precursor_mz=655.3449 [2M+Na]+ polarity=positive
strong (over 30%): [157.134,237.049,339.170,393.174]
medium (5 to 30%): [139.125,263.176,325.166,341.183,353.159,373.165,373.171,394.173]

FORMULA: C18H24N2O3
SMILES: CC(C)(C)C(=O)NCc1ccc(C(=O)N2C3COCC2C3)cc1
INSTRUMENT: Bruker timsTOF Pro 2
COLLISION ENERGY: 40 eV
CCS: 252.9
